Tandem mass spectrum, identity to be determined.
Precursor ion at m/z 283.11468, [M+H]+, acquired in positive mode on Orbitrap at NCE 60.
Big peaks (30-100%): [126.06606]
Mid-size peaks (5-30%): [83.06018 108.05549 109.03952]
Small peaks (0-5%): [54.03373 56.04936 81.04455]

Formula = C10H14N6O4
Smiles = Cc1cn(C2OC(CO)C(N=[N+]=[N-])C2O)c(=O)nc1N
